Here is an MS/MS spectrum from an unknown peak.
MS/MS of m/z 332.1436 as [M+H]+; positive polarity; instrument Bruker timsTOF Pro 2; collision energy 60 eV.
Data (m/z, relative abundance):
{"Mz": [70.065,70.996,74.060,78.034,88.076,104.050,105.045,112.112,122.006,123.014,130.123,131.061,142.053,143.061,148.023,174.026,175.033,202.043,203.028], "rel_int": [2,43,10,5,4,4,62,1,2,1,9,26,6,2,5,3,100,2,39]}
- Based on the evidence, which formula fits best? C17H21N3O2S
- Predicted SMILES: O1CCN(C(=O)Cc2csc(-c3cccnc3)n2)CC1C(C)C
